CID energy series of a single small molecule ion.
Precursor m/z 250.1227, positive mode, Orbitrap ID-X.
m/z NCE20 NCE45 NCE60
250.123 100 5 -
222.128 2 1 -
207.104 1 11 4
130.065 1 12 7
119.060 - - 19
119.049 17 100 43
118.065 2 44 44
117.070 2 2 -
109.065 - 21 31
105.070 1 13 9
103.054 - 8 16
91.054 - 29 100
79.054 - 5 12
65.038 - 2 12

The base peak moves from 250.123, C17H16NO+, at the lowest energy to 91.054, C7H7+, at the highest.
Adduct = [M+H]+
Fragments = 207.104 C15H13N+, 130.065 C9H8N+, 118.065 C8H8N+, 91.054 C7H7+, 79.054 C6H7+
Formula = C17H15NO
Smiles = n1oc(-c2ccc(C)cc2)cc1-c1ccc(C)cc1
Name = 3,5-bis(4-methylphenyl)isoxazole
